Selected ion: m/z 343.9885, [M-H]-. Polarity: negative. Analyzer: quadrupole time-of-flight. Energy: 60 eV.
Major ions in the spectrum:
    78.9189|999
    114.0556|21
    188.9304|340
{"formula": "C11H12BrN3O5", "smiles": "O=C(O)C1CCCN1C(=O)Cn1cc(Br)c(=O)[nH]c1=O"}
